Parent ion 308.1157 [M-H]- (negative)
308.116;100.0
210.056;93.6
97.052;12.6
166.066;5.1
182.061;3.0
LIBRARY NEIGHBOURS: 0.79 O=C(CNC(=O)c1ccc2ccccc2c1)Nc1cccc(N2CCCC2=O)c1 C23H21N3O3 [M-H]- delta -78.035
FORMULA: C16H15N5O2
FRAGMENTS: 210.056 C13H8NO2-; 166.066 C12H8N-; 97.052 C3H5N4-
SMILES: c1(C)nc(NC(=O)CNC(=O)c2ccc3ccccc3c2)n[nH]1
INSTRUMENT: Bruker timsTOF Pro 2
COLLISION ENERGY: 20 eV
CCS: 178.4
